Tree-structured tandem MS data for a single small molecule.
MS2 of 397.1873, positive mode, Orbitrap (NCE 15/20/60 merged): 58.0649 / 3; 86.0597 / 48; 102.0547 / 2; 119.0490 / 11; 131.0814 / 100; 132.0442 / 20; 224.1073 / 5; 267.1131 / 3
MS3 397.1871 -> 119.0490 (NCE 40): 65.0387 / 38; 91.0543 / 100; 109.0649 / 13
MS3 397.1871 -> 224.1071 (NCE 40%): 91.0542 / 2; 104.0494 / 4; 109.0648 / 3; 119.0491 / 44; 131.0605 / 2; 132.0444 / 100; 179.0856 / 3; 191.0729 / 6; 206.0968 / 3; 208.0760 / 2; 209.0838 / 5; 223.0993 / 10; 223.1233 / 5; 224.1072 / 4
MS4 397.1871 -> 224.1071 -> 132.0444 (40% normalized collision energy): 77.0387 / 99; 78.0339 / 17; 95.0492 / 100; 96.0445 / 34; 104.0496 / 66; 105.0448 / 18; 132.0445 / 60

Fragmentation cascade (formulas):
C21H25N4O4+ -(C13H18N4O3)-> C8H7O+
C21H25N4O4+ -(C6H11N3O3)-> C15H14NO+ -(C7H8)-> C8H6NO+
{"adduct": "[M+H]+", "formula": "C21H24N4O4", "smiles": "Cc1ccc(C(=O)Nc2cccc(CNC(=O)N3CCOC(C(N)=O)C3)c2)cc1"}
